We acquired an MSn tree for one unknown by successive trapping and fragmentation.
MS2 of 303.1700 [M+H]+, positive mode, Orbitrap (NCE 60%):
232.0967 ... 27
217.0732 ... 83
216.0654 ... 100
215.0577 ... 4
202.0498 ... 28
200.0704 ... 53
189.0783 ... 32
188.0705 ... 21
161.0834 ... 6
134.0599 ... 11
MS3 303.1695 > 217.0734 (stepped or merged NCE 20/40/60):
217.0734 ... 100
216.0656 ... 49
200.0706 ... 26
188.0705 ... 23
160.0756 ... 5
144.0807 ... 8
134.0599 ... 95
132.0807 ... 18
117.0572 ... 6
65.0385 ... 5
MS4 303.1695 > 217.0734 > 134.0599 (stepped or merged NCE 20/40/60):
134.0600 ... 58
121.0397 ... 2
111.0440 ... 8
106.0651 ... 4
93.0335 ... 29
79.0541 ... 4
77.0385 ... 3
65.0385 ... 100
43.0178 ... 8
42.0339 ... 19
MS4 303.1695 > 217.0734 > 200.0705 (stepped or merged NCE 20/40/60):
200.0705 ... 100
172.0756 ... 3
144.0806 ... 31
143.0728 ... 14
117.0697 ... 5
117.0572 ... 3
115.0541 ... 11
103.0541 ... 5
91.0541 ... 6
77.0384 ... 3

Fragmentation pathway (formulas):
C17H23N2O3+ -(C5H12N)-> C12H11NO3+ -(HO)-> C12H10NO2+
Q: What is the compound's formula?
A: C17H22N2O3
Q: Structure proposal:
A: COc1ccc(OC)c2c(=O)c(CN3CCCC3)c(C)[nH]c12
